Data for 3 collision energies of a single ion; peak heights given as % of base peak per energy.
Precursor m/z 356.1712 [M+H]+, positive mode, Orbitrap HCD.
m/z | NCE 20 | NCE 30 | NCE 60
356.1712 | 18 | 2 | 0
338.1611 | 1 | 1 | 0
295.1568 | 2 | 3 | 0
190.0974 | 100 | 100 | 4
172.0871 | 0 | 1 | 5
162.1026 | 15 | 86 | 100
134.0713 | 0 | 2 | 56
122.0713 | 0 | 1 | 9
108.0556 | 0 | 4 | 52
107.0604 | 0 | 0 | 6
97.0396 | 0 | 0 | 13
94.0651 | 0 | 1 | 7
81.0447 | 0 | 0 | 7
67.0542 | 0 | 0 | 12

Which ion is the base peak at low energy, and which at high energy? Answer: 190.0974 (C10H12N3O+) and 162.1026 (C9H12N3+), respectively.
Assign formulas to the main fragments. 190.0974 C10H12N3O+, 162.1026 C9H12N3+, 134.0713 C7H8N3+, 108.0556 C5H6N3+, 67.0542 C5H7+
MolecularFormula: C18H21N5O3
Output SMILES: C1CCN(c2cnccn2)CC1C(=O)Nc1ccc(NC(=O)OC)cc1
